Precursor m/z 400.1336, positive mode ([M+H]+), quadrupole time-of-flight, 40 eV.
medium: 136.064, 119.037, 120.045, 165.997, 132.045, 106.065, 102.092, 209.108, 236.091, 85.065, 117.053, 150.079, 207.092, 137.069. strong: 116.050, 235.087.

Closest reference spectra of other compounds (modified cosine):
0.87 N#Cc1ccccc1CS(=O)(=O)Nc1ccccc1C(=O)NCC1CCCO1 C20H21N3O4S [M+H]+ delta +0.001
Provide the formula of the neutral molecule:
C20H21N3O4S
The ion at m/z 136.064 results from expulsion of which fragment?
C13H14NO3S
SMILES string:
N#Cc1ccc(CS(=O)(=O)Nc2ccccc2C(=O)NCC2CCCO2)cc1
